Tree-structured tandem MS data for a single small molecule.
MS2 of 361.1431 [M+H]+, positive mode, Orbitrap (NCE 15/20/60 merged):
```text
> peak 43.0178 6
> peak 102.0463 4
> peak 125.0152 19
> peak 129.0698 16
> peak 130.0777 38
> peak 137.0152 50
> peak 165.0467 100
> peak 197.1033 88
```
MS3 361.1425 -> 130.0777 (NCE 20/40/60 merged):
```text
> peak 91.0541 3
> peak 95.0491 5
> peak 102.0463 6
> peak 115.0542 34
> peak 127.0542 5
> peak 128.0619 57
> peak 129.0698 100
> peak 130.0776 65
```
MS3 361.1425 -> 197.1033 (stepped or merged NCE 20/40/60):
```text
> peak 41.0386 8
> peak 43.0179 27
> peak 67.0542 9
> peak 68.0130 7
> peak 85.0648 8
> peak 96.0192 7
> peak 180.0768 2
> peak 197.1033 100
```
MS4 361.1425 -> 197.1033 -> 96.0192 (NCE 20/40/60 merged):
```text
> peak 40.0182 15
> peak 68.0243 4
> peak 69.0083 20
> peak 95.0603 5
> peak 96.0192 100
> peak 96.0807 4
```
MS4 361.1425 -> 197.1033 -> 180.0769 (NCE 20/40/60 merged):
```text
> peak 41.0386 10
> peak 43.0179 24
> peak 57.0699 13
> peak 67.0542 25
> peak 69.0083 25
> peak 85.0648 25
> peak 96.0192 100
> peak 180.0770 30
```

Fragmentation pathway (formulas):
C18H22ClN4O2+ -(C8H12ClN4O2)-> C10H10+
C18H22ClN4O2+ -(C10H9Cl)-> C8H13N4O2+ -(C5H11NO)-> C3H2N3O+
C18H22ClN4O2+ -(C10H9Cl)-> C8H13N4O2+ -(H3N)-> C8H10N3O2+
FORMULA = C18H21ClN4O2
SMILES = CC1(Cn2cc(C(=O)NC3(c4ccc(Cl)cc4)CCC3)nn2)COC1
NAME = N-[1-(4-chlorophenyl)cyclobutyl]-1-[(3-methyloxetan-3-yl)methyl]-1H-1,2,3-triazole-4-carboxamide
